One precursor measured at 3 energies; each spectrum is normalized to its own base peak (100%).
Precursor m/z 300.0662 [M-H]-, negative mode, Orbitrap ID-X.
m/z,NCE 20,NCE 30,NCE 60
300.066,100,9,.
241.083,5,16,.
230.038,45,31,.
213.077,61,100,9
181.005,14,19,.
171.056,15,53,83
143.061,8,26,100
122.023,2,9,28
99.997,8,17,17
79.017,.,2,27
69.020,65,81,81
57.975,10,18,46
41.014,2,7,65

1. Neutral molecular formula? C12H11N7OS
2. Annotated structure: O=C(Nc1nncs1)C(Cc1ccccc1)n1cnnn1
